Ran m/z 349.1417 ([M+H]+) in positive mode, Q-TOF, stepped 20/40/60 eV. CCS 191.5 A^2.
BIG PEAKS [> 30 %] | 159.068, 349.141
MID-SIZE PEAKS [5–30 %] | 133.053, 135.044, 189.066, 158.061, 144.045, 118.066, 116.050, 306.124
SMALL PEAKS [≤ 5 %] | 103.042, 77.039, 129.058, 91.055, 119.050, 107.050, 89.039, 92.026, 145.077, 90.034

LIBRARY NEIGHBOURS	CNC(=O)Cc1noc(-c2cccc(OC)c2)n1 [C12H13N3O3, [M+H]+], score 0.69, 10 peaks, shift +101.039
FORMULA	C18H16N6O2
FRAGMENTS	189.066 C10H9N2O2+; 159.068 C8H7N4+; 144.045 C9H6NO+; 77.039 C6H5+
SMILES	n1nn(Cc2noc(-c3ccc(OC)cc3)n2)nc1-c1ccc(C)cc1
